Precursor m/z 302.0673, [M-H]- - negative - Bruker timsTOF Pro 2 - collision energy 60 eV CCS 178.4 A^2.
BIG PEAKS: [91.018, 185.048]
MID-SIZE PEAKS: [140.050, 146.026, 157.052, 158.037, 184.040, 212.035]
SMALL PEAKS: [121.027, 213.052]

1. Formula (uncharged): C15H13NO6
2. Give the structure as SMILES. Cc1oc(CNC(=O)c2cccc3c2OCO3)cc1C(=O)O
3. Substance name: 5-{[(1,3-dioxaindan-4-yl)formamido]methyl}-2-methylfuran-3-carboxylic acid
